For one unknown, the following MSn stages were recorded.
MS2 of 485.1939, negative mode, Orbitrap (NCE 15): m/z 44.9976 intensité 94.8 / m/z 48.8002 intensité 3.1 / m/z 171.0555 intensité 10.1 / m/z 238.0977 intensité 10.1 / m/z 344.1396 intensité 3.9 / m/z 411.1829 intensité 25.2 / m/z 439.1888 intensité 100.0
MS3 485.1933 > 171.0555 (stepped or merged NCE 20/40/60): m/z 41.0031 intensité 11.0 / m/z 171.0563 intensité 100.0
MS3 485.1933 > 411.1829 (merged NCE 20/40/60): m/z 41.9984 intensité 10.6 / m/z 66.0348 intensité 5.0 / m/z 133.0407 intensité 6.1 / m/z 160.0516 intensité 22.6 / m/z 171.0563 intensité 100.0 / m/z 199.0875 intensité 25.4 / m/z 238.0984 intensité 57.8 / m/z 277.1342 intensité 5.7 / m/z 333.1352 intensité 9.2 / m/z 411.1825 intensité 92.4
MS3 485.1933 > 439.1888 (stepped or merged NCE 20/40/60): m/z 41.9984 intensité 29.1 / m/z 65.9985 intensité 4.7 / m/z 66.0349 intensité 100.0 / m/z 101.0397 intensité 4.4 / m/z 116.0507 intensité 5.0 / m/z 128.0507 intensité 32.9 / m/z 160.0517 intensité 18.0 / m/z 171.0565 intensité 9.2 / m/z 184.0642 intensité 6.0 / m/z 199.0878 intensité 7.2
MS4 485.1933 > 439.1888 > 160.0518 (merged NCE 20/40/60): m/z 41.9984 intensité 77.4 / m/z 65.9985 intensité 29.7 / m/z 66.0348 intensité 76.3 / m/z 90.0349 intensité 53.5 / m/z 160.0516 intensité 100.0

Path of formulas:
C26H25N6O4- -(C16H18N4O3)-> C10H7N2O-
C26H25N6O4- -(CH2O2)-> C25H23N6O2- -(C17H17N3O)-> C8H6N3O-
1. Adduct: [M+HCOO]-
2. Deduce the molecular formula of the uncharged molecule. C25H24N6O2
3. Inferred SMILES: COc1ccc2[nH]cc(CCNC(=O)c3nnn(Cc4ccccc4)c3-n3cccc3)c2c1
